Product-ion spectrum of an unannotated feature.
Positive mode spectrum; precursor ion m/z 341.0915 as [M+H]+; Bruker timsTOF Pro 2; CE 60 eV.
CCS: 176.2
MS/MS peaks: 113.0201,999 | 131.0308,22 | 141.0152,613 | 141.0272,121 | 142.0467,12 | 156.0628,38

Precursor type [M+H]+; M(neutral) = 341.0915 - 1.0073 = 340.0842 Da.
Within 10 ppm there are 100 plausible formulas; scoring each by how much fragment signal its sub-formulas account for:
C9H12F4N8S +0.1 ppm, 100%
C13H16N4O5S +0.2 ppm, 100%
C11H10F2N8O3 -0.5 ppm, 100%
C16H12F4N2O2 +2.2 ppm, 100%
Tied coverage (C16H12F4N2O2 / C9H12F4N8S). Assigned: C16H12F4N2O2 | +2.2 ppm | RDBE 10
Annotated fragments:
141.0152 C7H3F2O+, loss of C9H10F2N2O
113.0201 C6H3F2+, loss of C10H10F2N2O2
Parts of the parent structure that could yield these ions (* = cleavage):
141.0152 *C(=O)c1cc(F)cc(F)c1
The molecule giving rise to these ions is Fc1ccc(C(NC(=O)c2cc(F)cc(F)c2)C(=O)NC)cc1F (C16H12F4N2O2).
Chiral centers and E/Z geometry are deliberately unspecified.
